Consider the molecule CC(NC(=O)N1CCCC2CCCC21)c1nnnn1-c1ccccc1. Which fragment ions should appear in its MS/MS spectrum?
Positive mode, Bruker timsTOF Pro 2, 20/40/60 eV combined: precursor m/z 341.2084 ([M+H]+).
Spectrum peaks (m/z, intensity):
m=81.070 h=3 C6H9+
m=92.050 h=3 C6H6N+
m=96.082 h=3 C6H10N+
m=109.102 h=13 C8H13+
m=110.099 h=3
m=119.061 h=2 C7H7N2+
m=124.113 h=6 C8H14N+
m=126.129 h=20 C8H16N+
m=134.097 h=4 C9H12N+
m=145.077 h=11
m=152.108 h=100 C9H14NO+
m=216.089 h=19 C10H10N5O+
m=341.209 h=7 C18H25N6O+
CCS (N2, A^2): 186.2
